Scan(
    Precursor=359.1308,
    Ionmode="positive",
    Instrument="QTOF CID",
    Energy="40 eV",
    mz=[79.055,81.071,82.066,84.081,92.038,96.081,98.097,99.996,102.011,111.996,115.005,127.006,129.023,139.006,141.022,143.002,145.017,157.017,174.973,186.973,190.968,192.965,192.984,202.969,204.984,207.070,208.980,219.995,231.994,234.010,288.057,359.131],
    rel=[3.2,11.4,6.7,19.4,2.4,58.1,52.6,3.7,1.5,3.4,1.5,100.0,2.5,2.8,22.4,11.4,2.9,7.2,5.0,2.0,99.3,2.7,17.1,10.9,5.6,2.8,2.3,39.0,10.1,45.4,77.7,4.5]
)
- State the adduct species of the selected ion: [M+H]+
- MONOISOTOPIC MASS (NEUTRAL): 358.1230
- Possible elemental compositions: C15H23ClN4O2S (+1.4 ppm), C11H22N2O11 (+3.3 ppm), C15H28ClFO2S2 (+8.9 ppm); 92 CHNOPSFCl formulas within 10 ppm
- Best-fit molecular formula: C15H23ClN4O2S
- Fragment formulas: 288.057 C11H15ClN3O2S+; 202.969 C6H4ClN2O2S+; 190.968 C5H4ClN2O2S+; 127.006 C5H4ClN2+; 98.097 C6H12N+; 96.081 C6H10N+; 84.081 C5H10N+; 81.071 C6H9+
- What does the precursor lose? C4H9N (pyrrolidine) to 288.057
- Detected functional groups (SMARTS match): tertiary amine; sulfonamide; pyridine; pyrrolidine; aryl chloride
- What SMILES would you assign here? Nc1ncc(Cl)cc1S(=O)(=O)N1CCCCC(N2CCCC2)C1
